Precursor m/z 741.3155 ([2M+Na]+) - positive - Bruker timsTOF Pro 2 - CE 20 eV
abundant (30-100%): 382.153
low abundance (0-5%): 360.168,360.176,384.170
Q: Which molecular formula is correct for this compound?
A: C22H21N3O2
Q: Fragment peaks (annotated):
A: 382.153 C22H21N3NaO2+
